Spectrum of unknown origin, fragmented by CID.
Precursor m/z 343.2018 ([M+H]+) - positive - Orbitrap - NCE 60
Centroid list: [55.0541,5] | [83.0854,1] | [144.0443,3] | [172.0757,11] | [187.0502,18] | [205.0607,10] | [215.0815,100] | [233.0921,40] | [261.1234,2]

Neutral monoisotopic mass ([M+H]+): 343.2018 - 1.0073 = 342.1945 Da
Considering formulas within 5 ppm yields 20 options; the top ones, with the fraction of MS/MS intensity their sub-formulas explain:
C11H28FN6O3P +0.2 ppm, 78%
C20H26N2O3 +0.5 ppm, 100%
C18H28F2N2S +1.2 ppm, 31%
C10H24F2N8O3 +1.7 ppm, 84%
C15H27ClN6O +3.0 ppm, 56%
Most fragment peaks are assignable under C20H26N2O3, so it is kept (+0.5 ppm, RDBE 9).
Which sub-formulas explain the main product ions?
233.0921 C12H13N2O3+, loss of C8H14
215.0815 C12H11N2O2+, loss of C8H16O
172.0757 C11H10NO+, loss of C9H17NO2
55.0541 C4H7+, loss of C16H20N2O3
Solution: ethyl 4-(cyclohexylamino)-6-ethoxy-3-quinolinecarboxylate (C20H26N2O3), SMILES CCOC(=O)c1cnc2ccc(OCC)cc2c1NC1CCCCC1.
